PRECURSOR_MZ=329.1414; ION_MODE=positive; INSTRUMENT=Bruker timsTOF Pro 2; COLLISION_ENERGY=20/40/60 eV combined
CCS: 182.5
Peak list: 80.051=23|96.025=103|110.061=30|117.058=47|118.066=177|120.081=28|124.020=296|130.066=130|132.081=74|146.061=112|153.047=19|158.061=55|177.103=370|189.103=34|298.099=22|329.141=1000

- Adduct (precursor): [M+H]+
- Neutral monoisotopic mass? 328.1336
- Formula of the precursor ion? C17H18FN4O2+
- Peak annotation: 132.081 C9H10N+, 124.020 C6H3FNO+, 96.025 C5H3FN+
- Determine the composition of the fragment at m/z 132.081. C9H10N+
- Going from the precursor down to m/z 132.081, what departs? C8H8FN3O2
- State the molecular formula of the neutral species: C17H17FN4O2
- RDB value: 11
- Functional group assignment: amide; lactam; pyridine; aryl fluoride
- Molecular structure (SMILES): CN1C(=O)CC(CNC(=O)c2ccncc2F)C1c1cccnc1
- Which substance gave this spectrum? 3-fluoro-N-{[(2R,3S)-1-methyl-5-oxo-2-(pyridin-3-yl)pyrrolidin-3-yl]methyl}pyridine-4-carboxamide
